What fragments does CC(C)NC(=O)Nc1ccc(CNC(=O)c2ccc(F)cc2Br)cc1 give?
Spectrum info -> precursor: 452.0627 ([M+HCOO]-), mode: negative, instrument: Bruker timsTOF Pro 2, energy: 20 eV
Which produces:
406.0576 100 C18H18BrFN3O2-
215.9463 75 C7H4BrFNO-
78.9180 4 Br-
Ion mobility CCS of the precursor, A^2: 209.1
